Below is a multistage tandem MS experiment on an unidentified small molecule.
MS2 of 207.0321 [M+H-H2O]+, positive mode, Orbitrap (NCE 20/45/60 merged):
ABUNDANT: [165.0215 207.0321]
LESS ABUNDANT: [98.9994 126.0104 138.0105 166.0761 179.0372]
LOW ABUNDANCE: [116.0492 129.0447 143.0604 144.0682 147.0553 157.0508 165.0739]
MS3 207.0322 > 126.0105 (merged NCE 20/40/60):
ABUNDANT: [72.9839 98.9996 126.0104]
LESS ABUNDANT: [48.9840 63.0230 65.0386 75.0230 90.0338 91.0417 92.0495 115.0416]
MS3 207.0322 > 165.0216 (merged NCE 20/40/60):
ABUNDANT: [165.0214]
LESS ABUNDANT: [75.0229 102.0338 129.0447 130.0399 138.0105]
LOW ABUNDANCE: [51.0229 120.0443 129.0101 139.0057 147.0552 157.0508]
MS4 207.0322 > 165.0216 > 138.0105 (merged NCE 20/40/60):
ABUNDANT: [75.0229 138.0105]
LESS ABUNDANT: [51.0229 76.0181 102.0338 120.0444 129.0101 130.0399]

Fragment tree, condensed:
C10H8ClN2O+ -(C2H2O)-> C8H6ClN2+ -(CHN)-> C7H5ClN+
- Candidate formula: C10H9ClN2O2
- Propose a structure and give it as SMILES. O=C(O)CCc1nc2c(Cl)cccc2[nH]1
